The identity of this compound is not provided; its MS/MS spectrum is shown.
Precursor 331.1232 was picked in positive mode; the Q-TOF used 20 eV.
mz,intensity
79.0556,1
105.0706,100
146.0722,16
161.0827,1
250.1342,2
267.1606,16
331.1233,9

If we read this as [M+H]+, the neutral should be 331.1232 - 1.0073 = 330.1159 Da.
Filtering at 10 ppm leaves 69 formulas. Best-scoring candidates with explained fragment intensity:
C13H19FN4O3S -0.8 ppm, 100%
C14H23N2O3PS -2.4 ppm, 100%
C16H18N4O2S +2.7 ppm, 100%
C15H23ClN2O2S -2.9 ppm, 100%
C11H24FN2O4PS -5.8 ppm, 100%
Coverage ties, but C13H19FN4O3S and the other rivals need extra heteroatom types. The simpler C16H18N4O2S is right (+2.7 ppm; RDBE 10).
Going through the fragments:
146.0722 C8H8N3+, loss of C8H11NO2S
105.0706 C8H9+, loss of C8H10N4O2S
Putative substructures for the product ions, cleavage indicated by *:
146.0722 *CCNc1ncccc1C#N
105.0706 *Cc1ccccc1C
Output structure Cc1ccccc1CS(=O)(=O)NCCNc1ncccc1C#N, formula C16H18N4O2S.
